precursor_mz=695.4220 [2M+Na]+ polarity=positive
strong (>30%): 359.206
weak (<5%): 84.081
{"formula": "C17H28N4O3", "groups": "amide, methoxy, tertiary amine, pyrrolidine", "smiles": "COC1CC(C(=O)N2CCCC2)N(Cc2noc(C(C)(C)C)n2)C1", "instrument": "Bruker timsTOF Pro 2", "collision_energy": "stepped 20/40/60 eV", "ccs": "254.1"}
